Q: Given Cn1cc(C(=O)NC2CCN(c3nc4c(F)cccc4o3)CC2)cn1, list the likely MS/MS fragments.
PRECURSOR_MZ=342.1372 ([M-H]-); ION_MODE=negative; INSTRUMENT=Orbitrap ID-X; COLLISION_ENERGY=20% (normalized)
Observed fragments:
strong (>30%): 342.1370 [C17H17FN5O2-]
medium (5-30%): 81.0452 [C4H5N2-] 151.0307 178.0981 [C9H12N3O-]
weak (<5%): 204.0574 [C10H7FN3O-]
